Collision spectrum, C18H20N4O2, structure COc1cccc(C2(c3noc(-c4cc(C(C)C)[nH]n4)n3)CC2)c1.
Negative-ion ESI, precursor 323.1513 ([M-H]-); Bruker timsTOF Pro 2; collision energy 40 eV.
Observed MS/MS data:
mz,intensity,formula
323.151,12,C18H19N4O2-
308.127,8,C17H16N4O2-
307.118,5,C17H15N4O2-
264.115,4,C16H14N3O-
198.043,7,C11H6N2O2-
172.064,24,C10H8N2O-
171.057,38,C10H7N2O-
161.046,7,C7H5N4O-
157.040,4,C9H5N2O-
150.067,66,
135.044,86,
134.073,49,
134.036,100,
119.049,5,C8H7O-
118.041,8,
118.031,11,
Ion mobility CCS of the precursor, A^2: 189.7
